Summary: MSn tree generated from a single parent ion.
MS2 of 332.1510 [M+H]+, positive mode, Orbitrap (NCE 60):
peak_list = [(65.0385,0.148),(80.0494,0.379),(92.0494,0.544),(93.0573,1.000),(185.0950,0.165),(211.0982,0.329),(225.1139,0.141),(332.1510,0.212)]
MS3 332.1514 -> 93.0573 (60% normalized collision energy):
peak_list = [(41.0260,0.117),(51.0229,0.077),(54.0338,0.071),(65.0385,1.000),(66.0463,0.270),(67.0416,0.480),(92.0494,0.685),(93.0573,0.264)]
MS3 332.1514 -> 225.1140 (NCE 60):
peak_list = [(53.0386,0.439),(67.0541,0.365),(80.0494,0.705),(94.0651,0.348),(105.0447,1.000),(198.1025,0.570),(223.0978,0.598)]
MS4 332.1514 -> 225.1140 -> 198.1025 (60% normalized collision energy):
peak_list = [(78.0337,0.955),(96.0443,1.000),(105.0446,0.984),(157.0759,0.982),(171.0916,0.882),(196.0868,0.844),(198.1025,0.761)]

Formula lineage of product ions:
C19H18N5O+ -(C13H11N4O)-> C6H7N+
C19H18N5O+ -(C6H5NO)-> C13H13N4+ -(CHN)-> C12H12N3+
{"formula": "C19H17N5O", "name": "4-METHYL-2-(PYRIDIN-3-YL)-8-[(PYRIDIN-4-YL)METHYL]-5H,6H,7H,8H-PYRIDO[2,3-D]PYRIMIDIN-7-ONE", "smiles": "Cc1nc(-c2cccnc2)nc2c1CCC(=O)N2Cc1ccncc1"}
